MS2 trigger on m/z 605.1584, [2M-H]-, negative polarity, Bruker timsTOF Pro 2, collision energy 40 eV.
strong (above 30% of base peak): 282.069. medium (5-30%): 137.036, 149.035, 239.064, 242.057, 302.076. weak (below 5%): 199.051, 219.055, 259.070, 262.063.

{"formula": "C12H12F3N3O3", "smiles": "NC(=O)C1CN(C(=O)c2cncc(O)c2)CC1C(F)(F)F", "name": "(3S,4S)-1-(5-hydroxypyridine-3-carbonyl)-4-(trifluoromethyl)pyrrolidine-3-carboxamide"}
